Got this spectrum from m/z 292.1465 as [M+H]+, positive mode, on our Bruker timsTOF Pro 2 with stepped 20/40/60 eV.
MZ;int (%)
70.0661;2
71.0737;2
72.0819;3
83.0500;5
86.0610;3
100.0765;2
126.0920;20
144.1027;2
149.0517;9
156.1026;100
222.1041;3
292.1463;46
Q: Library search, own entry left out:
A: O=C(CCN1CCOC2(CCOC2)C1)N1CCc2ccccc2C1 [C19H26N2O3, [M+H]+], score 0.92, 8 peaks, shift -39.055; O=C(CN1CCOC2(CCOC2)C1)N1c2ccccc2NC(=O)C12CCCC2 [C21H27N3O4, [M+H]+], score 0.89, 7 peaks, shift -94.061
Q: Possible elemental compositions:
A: C17H22ClNO (+0.8 ppm), C14H23ClFNO2 (-3.1 ppm), C15H18FN3O2 (+3.2 ppm), C10H18F5N3O (+7.6 ppm); 19 CHNOPSFCl formulas within 10 ppm
Q: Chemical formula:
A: C15H18FN3O2
Q: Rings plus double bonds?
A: 8
Q: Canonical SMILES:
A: Fc1cccc2[nH]c(CN3CCOC4(CCOC4)C3)nc12
